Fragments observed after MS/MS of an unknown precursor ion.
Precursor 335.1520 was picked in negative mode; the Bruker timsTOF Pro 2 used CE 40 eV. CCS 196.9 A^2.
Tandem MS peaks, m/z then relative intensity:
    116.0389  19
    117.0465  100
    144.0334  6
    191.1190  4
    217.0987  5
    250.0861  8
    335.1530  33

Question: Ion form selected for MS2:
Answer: [M-H]-
Question: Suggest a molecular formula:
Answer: C19H20N4O2
Question: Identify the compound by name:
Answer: N-[4-(2,2-dimethylpropanamido)phenyl]-1H-1,3-benzodiazole-5-carboxamide
Question: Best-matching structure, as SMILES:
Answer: CC(C)(C)C(=O)Nc1ccc(NC(=O)c2ccc3[nH]cnc3c2)cc1
